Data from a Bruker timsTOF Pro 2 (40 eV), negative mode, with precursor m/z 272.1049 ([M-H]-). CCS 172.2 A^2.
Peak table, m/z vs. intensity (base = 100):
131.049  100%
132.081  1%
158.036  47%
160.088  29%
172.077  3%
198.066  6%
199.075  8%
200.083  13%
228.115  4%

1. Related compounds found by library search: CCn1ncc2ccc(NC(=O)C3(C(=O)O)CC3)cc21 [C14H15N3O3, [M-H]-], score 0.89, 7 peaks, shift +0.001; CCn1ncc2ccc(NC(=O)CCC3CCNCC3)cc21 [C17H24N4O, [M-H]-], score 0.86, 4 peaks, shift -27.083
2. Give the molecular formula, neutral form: C14H15N3O3
3. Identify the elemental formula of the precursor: C14H14N3O3-
4. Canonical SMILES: CCn1cc2ccc(NC(=O)C3(C(=O)O)CC3)cc2n1
